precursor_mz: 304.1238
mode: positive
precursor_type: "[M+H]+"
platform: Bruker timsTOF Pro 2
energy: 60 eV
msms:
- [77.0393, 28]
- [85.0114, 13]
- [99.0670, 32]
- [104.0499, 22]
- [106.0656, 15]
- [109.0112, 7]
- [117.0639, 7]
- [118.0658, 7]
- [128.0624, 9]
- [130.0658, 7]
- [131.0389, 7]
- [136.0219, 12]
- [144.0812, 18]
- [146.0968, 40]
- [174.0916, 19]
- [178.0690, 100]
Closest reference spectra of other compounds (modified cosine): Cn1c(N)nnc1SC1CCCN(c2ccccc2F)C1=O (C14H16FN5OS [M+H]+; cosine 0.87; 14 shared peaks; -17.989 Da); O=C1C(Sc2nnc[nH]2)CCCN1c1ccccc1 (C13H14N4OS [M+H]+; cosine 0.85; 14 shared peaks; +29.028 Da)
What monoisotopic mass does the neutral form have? 303.1154
What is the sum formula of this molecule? C14H17N5OS
Major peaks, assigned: 178.0690 C10H12NS+; 174.0916 C11H12NO+; 146.0968 C10H12N+; 144.0812 C10H10N+; 106.0656 C7H8N+; 104.0499 C7H6N+; 99.0670 C3H7N4+; 77.0393 C6H5+
Give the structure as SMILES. N1(c2ccccc2)CCCC(Sc2nnc(N)n2C)C1=O
Putative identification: 3-[(5-amino-4-methyl-4H-1,2,4-triazol-3-yl)sulfanyl]-1-phenylpiperidin-2-one
